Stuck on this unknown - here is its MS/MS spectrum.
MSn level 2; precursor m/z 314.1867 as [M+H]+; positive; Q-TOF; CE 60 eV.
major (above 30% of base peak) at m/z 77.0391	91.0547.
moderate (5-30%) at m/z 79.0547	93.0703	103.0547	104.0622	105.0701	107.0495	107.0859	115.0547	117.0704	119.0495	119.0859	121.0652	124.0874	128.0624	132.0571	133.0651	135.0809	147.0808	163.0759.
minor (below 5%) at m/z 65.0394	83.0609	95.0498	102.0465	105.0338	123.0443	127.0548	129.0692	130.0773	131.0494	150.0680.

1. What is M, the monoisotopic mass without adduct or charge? 313.1790
2. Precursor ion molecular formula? C18H24N3O2+
3. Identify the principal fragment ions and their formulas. 103.0547 C8H7+; 91.0547 C7H7+; 77.0391 C6H5+
4. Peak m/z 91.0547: C7H7+
5. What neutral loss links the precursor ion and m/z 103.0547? C10H17N3O2
6. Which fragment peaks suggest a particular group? 91.0547 = benzyl/tropylium, 77.0391 = phenyl
7. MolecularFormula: C18H23N3O2
8. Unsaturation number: 9
9. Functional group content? aniline nitrogen; benzene ring; pyrimidine
10. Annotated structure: CCOc1cc2c(cc1CNc1cc(C)nc(C)n1)OC(C)C2
